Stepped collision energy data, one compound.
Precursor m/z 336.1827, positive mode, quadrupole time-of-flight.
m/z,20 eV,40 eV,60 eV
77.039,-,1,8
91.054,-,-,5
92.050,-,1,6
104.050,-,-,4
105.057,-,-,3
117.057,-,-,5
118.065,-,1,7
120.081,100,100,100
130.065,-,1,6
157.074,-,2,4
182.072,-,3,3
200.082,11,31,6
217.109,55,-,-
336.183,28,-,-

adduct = [M+H]+
fragments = 217.109 C11H13N4O+; 200.082 C11H10N3O+; 120.081 C8H10N+
formula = C19H21N5O
smiles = Cc1cnccc1CCNC(=O)Nc1nn(C)cc1-c1ccccc1
